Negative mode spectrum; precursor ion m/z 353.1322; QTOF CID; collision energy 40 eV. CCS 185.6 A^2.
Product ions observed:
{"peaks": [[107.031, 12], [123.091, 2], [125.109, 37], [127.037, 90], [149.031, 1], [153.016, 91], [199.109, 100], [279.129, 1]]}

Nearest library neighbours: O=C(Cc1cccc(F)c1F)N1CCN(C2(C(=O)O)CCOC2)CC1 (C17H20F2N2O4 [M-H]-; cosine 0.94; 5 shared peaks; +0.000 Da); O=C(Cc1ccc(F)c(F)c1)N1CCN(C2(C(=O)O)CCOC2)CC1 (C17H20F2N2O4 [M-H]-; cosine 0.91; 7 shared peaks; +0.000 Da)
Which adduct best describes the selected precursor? [M-H]-
Formula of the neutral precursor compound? C17H20F2N2O4
Assign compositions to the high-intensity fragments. 199.109 C9H15N2O3-; 153.016 C8H3F2O-; 127.037 C7H5F2-
Write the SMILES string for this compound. O=C(Cc1cc(F)ccc1F)N1CCN(C2(C(=O)O)CCOC2)CC1
Identity: 3-{4-[2-(2,5-difluorophenyl)acetyl]piperazin-1-yl}oxolane-3-carboxylic acid
